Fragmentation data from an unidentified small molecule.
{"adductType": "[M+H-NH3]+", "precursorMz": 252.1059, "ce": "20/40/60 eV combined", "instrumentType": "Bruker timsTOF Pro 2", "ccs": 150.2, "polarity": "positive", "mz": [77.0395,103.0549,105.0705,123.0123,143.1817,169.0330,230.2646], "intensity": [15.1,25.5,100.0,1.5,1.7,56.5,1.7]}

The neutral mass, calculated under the [M+H-NH3]+ assumption, is 252.1059 + 16.0193 = 268.1252 Da.
Elemental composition C13H20N2O2S (+2.3 ppm, RDBE 5), picked from 18 formulas within 10 ppm.
Breaking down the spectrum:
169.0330 C8H9O2S+, loss of C5H9N
105.0705 C8H9+, loss of C5H9NO2S
103.0549 C8H7+, loss of C5H11NO2S
77.0395 C6H5+, loss of C7H13NO2S; phenyl
Product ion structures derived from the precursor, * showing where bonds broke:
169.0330 *S(=O)(=O)c1ccc(C)cc1C
105.0705 *c1ccc(C)cc1C
103.0549 *c1ccc(C)cc1C
Answer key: 1-[1-(2,4-dimethylbenzenesulfonyl)pyrrolidin-2-yl]methanamine (C13H20N2O2S); SMILES Cc1ccc(S(=O)(=O)N2CCCC2CN)c(C)c1
